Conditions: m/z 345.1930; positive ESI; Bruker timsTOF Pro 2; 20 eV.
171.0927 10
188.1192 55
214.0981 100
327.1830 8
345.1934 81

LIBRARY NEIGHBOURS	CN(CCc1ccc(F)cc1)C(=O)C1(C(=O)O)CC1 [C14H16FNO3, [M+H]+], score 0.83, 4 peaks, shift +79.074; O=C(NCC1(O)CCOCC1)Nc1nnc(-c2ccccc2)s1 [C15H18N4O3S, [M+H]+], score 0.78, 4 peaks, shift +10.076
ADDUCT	[M+H]+
NEUTRAL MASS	344.1848
FORMULA	C18H24N4O3
SMILES	C1(O)(CNC(=O)NCc2nc3ccccc3n2C2CC2)CCOCC1
